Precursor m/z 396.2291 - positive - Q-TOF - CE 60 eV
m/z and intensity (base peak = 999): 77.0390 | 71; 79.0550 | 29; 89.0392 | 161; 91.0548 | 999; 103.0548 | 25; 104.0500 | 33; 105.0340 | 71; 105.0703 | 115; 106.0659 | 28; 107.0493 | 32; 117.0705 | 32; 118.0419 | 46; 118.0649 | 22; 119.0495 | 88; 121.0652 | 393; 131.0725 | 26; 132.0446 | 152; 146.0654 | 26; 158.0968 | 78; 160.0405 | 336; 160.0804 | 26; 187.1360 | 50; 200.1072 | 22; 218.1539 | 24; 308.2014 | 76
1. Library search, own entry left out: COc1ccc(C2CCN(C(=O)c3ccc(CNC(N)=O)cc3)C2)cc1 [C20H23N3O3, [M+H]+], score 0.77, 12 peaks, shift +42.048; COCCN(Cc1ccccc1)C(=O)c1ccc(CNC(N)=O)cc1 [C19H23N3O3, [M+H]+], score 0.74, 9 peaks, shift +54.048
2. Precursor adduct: [M+H]+
3. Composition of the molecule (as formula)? C23H29N3O3
4. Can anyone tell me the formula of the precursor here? C23H30N3O3+
5. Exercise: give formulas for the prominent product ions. 160.0405 C9H6NO2+; 121.0652 C8H9O+; 91.0548 C7H7+
6. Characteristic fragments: 121.0652 = methoxybenzyl; 105.0340 = benzoyl; 91.0548 = benzyl/tropylium; 77.0390 = phenyl
7. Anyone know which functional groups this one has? amide; methoxy; urea; benzene ring; piperidine
8. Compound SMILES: COc1ccc(CCC2CCN(C(=O)c3ccc(CNC(N)=O)cc3)CC2)cc1
